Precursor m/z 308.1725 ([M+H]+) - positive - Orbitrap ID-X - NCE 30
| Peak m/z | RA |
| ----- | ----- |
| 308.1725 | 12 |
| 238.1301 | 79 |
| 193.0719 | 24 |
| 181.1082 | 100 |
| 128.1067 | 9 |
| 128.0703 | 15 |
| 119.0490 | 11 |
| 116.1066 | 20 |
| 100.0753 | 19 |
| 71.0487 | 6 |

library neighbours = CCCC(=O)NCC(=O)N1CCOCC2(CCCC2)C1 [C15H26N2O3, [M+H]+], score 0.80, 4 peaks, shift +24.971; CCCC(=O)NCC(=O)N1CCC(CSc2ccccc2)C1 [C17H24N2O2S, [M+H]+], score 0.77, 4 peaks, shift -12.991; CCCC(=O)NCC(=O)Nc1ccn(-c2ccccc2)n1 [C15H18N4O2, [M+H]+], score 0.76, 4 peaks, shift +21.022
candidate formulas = C14H21N5O3 (+2.6 ppm), C12H26N3O4P (-2.8 ppm), C13H26ClN3O3 (-3.4 ppm); 6 CHNOPSFCl formulas within 5 ppm
formula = C14H21N5O3
fragments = 238.1301 C10H16N5O2+; 193.0719 C8H9N4O2+; 181.1082 C8H13N4O+; 128.0703 C6H10NO2+; 100.0753 C5H10NO+; 71.0487 C4H7O+
smiles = CCCC(=O)NCC(=O)Nc1cnc(N2CCOCC2)nc1
